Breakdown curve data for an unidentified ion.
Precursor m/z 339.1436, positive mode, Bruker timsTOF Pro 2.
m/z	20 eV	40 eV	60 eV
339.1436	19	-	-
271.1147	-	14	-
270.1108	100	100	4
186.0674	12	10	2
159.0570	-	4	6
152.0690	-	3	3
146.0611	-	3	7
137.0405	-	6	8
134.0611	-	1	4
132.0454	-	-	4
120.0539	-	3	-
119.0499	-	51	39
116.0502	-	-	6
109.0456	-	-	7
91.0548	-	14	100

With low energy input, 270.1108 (C14H15F3NO+) is the prominent product ion; with high energy input, 91.0548 (C7H7+) is.
ADDUCT: [M+H]+
FRAGMENTS: 270.1108 C14H15F3NO+, 186.0674 C10H8N3O+, 119.0499 C8H7O+, 91.0548 C7H7+
FORMULA: C16H17F3N4O
SMILES: c1ncnn1Cc1ccccc1C(=O)N1CCC(C(F)(F)F)CC1
NAME: 1-{2-[(1H-1,2,4-triazol-1-yl)methyl]benzoyl}-4-(trifluoromethyl)piperidine
